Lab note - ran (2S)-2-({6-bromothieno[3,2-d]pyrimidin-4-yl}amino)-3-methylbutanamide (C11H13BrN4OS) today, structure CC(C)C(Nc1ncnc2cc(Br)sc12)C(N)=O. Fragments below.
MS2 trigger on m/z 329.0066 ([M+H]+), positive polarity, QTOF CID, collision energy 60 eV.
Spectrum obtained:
<mz_values>108.998 123.015 124.009 133.995 136.023 137.030 148.906 150.025 151.045 163.034 164.041 187.034 201.919 212.913 214.928 227.938 228.943 229.940 242.960 283.987</mz_values>
<intensity_values>19 17 36 17 46 31 20 23 19 46 29 29 32 72 38 16 39 100 30 12</intensity_values>
<ion>"" "" "" "C6H2N2S+" "" "" "" "" "" "" "" "C10H7N2S+" "" "C6H2BrN2S+" "C6H4BrN2S+" "" "" "C6H5BrN3S+" "" "C10H11BrN3S+"</ion>
CCS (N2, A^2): 167.5
